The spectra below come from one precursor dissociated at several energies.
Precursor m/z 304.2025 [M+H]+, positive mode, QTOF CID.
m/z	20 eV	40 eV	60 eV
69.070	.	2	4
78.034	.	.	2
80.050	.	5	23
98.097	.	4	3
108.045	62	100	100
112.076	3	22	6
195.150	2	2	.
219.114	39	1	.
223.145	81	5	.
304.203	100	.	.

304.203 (C17H26N3O2+) is most intense at low collision energy but is overtaken by 108.045 (C6H6NO+) at high collision energy.
Fragments	223.145 C12H19N2O2+, 219.114 C12H15N2O2+, 112.076 C6H10NO+, 108.045 C6H6NO+, 80.050 C5H6N+
Formula	C17H25N3O2
Smiles	Cn1cccc1C(=O)N1CCC(C(=O)N2CCCCC2)CC1
